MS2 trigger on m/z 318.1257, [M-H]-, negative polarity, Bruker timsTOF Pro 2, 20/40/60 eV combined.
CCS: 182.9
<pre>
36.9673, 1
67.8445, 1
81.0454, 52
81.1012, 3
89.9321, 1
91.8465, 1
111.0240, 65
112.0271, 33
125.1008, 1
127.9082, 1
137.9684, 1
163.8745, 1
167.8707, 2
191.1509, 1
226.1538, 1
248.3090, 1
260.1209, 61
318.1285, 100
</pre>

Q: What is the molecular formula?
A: C16H18FN3O3
Q: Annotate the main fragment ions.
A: 260.1209 C14H15FN3O-, 81.0454 C4H5N2-
Q: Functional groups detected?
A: amide, benzene ring, pyrazole, aryl fluoride
Q: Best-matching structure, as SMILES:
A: C1(c2ccnn2C)OCCC1NC(=O)COc1ccc(F)cc1
